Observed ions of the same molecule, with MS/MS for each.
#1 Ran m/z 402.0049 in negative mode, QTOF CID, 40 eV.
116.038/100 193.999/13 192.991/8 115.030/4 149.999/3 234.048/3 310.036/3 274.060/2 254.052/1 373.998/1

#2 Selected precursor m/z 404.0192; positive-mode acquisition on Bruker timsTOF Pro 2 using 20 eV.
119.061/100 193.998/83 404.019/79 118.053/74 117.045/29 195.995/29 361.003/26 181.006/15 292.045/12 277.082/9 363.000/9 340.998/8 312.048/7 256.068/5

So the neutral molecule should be 403.0122 from 402.0049 as [M-H]-; 403.0119 from 404.0192 as [M+H]+.
FORMULA: C14H9ClF3N5O2S
FRAGMENTS: from the [M-H]- precursor, 193.999 C7H4ClF3N-
SMILES: O=S(=O)(Nc1ccc(Cl)c(C(F)(F)F)c1)c1cccc(-n2cnnn2)c1
